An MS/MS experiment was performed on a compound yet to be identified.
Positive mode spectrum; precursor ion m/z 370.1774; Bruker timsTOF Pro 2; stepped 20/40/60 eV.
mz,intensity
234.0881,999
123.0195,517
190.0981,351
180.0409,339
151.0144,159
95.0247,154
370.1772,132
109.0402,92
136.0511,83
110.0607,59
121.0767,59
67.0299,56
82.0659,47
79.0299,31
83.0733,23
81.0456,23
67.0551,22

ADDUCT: [M+H]+
NEUTRAL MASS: 369.1689
FRAGMENTS: 234.0881 C11H12N3O3+, 190.0981 C10H12N3O+, 180.0409 C7H6N3O3+, 151.0144 C6H3N2O3+, 123.0195 C5H3N2O2+
FORMULA: C20H23N3O4
GROUPS: carboxylic acid, amide, benzene ring, piperidine
SMILES: CC(C)c1ccc(OC2CCN(C(=O)c3cnc(C(=O)O)cn3)CC2)cc1
